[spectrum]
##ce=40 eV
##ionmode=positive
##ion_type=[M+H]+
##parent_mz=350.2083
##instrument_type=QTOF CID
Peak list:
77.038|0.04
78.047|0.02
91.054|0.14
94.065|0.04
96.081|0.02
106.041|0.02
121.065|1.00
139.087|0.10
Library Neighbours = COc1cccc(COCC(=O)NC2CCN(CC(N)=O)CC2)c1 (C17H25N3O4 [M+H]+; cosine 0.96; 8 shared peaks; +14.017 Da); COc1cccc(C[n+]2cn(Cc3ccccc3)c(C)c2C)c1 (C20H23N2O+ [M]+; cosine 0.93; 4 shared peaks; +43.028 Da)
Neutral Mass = 349.2002
Formula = C18H27N3O4
Precursor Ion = C18H28N3O4+
Diagnostic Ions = 91.054 = benzyl/tropylium; 77.038 = phenyl
Rdbe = 7
Name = N-[1-(carbamoylmethyl)piperidin-4-yl]-2-[(3-methoxyphenyl)methoxy]propanamide
Smiles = COc1cccc(COC(C)C(=O)NC2CCN(CC(N)=O)CC2)c1
